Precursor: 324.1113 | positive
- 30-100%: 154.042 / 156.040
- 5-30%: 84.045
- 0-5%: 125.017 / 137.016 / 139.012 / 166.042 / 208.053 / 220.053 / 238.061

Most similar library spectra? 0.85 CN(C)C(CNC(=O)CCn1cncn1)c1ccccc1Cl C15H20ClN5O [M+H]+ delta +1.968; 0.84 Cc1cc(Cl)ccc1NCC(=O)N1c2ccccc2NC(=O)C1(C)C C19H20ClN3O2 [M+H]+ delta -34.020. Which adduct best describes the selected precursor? [M+H]+. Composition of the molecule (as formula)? C15H18ClN3O3. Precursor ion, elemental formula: C15H19ClN3O3+. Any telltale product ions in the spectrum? 125.017 = chlorobenzyl. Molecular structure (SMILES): CC(=O)N1CC(C(=O)NC(C)(C(N)=O)c2cccc(Cl)c2)C1. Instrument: Bruker timsTOF Pro 2. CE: 40 eV. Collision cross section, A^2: 179.6.
